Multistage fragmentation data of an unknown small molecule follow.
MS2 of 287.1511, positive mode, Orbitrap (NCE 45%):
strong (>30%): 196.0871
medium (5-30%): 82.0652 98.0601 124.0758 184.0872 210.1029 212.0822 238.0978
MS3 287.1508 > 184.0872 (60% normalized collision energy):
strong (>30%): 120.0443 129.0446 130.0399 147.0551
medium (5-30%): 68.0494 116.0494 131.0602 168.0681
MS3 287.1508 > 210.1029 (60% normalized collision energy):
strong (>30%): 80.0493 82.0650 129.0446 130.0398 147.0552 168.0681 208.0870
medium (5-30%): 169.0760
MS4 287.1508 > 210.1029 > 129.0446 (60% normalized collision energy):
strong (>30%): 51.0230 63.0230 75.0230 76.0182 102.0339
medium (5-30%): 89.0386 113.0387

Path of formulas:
C15H19N4O2+ -(C4H9NO2)-> C11H10N3+
C15H19N4O2+ -(C2H7NO2)-> C13H12N3+ -(C5H7N)-> C8H5N2+
{"adduct": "[M+H]+", "formula": "C15H18N4O2", "smiles": "CNC(=O)CC1CN(c2ncc3ccccc3n2)CC1O"}
